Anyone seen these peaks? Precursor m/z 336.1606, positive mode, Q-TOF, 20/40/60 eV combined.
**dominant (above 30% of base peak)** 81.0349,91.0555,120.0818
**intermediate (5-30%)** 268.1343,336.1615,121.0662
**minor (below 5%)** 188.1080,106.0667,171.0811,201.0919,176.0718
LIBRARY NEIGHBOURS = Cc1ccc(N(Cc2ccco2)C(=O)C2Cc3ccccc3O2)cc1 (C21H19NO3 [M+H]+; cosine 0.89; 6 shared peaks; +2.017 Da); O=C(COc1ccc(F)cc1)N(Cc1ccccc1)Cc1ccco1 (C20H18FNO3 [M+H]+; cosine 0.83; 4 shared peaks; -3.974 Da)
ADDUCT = [M+H]+
FORMULA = C21H21NO3
FRAGMENTS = 268.1343 C17H18NO2+; 121.0662 C8H9O+; 120.0818 C8H10N+; 91.0555 C7H7+; 81.0349 C5H5O+
RDBE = 12
SMILES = COc1cccc(CC(=O)N(Cc2ccccc2)Cc2ccco2)c1
